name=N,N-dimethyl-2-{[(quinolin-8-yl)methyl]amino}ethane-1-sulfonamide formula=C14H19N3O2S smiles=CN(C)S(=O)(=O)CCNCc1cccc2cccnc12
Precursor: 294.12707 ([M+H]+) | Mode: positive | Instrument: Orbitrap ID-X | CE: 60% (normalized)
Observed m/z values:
above 30% of base peak: 142.06507 [C10H8N+] / 160.07572 | 5-30%: 115.05404 | below 5%: 141.05726 [C10H7N+]
